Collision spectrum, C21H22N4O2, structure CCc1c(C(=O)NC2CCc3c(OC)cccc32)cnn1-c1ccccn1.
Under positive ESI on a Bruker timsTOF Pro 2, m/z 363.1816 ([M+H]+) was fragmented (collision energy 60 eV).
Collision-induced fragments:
91.054 : 100 [C7H7+] / 147.081 : 55 [C10H11O+] / 117.065 : 48 / 78.034 : 47 [C5H4N+] / 115.054 : 44 [C9H7+] / 132.058 : 32 / 107.049 : 20 [C7H7O+] / 133.076 : 15 / 174.103 : 13 [C10H12N3+] / 200.082 : 12 [C11H10N3O+] / 146.073 : 12 [C8H8N3+] / 119.086 : 11 [C9H11+] / 145.077 : 10 / 104.062 : 9 [C8H8+] / 172.087 : 8 [C10H10N3+]
